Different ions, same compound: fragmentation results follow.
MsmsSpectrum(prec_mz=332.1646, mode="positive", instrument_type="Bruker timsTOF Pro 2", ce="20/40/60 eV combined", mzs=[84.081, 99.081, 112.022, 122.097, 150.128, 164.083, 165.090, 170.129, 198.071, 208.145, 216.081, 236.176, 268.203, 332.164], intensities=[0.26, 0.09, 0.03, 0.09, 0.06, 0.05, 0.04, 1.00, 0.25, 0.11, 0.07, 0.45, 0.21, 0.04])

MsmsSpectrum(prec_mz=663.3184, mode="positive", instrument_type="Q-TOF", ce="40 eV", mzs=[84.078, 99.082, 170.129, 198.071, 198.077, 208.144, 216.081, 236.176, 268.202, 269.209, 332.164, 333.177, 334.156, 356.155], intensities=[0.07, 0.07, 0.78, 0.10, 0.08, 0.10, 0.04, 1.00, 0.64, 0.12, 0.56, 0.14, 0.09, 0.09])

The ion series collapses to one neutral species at 331.1573 from 332.1646 as [M+H]+, 331.1556 from 663.3184 as [2M+H]+.
1. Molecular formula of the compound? C14H25N3O4S
2. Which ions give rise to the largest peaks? from the [2M+H]+ precursor, 332.164 C14H26N3O4S+; 198.071 C8H12N3OS+; 170.129 C8H16N3O+; 99.082 C6H11O+
3. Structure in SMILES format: COCC1(S(=O)(=O)N2CCCC(N3CCNC3=O)C2)CCC1
